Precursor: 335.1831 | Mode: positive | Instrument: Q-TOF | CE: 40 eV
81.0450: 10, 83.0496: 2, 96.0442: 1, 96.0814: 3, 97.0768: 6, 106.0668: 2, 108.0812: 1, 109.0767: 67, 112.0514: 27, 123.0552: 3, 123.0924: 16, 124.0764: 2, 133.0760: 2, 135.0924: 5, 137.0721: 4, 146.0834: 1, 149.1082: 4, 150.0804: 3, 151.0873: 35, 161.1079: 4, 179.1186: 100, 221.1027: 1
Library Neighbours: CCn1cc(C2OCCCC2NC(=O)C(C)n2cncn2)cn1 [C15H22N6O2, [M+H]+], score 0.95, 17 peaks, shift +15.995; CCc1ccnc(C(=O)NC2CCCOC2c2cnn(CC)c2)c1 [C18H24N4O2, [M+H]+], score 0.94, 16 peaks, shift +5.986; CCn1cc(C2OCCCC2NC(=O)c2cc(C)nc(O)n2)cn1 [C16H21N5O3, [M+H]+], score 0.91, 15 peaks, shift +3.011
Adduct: [M+H]+
Neutral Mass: 334.1753
Candidate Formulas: C10H25F3N6OS (-1.3 ppm), C15H22N6O3 (+1.5 ppm), C14H27ClN4O3 (-4.0 ppm), C20H30S2 (-9.2 ppm), C15H27FN2O3S (+9.5 ppm); 33 CHNOPSFCl formulas within 10 ppm
Formula: C15H22N6O3
Fragments: 179.1186 C10H15N2O+, 151.0873 C8H11N2O+, 109.0767 C6H9N2+
Smiles: CCn1cc(C2OCCCC2NC(=O)Cn2ncn(C)c2=O)cn1
